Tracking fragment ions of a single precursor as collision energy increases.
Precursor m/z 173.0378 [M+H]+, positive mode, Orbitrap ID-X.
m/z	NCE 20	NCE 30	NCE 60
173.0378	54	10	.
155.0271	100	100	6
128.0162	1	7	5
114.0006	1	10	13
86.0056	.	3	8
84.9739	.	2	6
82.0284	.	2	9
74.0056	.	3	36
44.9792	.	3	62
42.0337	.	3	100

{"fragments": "155.0271 C6H7N2OS+; 114.0006 C4H4NOS+", "formula": "C6H8N2O2S", "smiles": "c1(NC)snc(C)c1C(=O)O"}
